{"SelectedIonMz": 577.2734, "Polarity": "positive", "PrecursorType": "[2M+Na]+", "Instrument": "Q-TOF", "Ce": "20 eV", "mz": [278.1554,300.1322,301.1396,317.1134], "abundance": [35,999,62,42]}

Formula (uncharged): C14H19N3O3
Assign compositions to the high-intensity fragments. 300.1322 C14H19N3NaO3+
